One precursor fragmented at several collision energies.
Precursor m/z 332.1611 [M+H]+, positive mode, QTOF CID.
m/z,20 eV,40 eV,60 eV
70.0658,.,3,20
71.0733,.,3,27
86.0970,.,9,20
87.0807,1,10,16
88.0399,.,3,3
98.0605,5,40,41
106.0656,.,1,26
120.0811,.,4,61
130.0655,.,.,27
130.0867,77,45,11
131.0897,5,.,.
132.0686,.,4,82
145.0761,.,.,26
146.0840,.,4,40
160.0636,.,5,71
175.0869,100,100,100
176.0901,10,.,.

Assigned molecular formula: C17H21N3O4
Molecular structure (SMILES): COC(=O)NC(C(=O)Nc1cccc(-c2ncco2)c1C)C(C)C
